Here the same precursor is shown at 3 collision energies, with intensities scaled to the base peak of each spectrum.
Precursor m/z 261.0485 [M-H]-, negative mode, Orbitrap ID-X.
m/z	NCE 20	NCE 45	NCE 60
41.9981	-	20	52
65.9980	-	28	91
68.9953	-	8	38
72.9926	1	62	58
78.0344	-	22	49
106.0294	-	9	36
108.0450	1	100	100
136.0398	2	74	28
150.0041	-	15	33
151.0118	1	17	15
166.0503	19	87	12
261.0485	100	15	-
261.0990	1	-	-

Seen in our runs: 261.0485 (C10H8F3N2O3-) tops the low-energy scan, 108.0450 (C6H6NO-) tops the high-energy scan.
Fragments	150.0041 C4HF3N2O-, 108.0450 C6H6NO-, 106.0294 C6H4NO-, 78.0344 C5H4N-, 68.9953 CF3-, 65.9980 C3NO-, 41.9981 CNO-
Formula	C10H9F3N2O3
Smiles	O=C(Nc1cc(C(F)(F)F)no1)C1C2COCC21
